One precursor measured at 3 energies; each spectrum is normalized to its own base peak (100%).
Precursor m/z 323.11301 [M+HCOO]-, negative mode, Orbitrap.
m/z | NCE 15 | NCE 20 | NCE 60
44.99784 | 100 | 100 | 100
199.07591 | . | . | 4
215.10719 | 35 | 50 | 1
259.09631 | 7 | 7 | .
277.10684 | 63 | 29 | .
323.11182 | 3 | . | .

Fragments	277.10684 C15H17O5-; 215.10719 C14H15O2-; 44.99784 CHO2-
Formula	C15H18O5
Np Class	Terpenoids; Sesquiterpenoids; Guaiane sesquiterpenoids
Smiles	CC1=C2C(=O)C=C(CO)C2C2OC(=O)C(C)C2C(O)C1
Name	11beta,13-Dihydrolactucin
Main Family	Asteraceae
